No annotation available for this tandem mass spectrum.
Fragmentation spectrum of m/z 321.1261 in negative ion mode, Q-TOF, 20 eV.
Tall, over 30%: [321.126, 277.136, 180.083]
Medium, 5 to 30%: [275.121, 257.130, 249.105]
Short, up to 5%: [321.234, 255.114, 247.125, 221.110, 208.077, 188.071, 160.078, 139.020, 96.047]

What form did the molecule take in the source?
[M-H]-
Best-fit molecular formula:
C16H19FN2O4
Q: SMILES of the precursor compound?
O=C(O)C1CCCN1C(=O)c1ccc(N2CCOCC2)c(F)c1
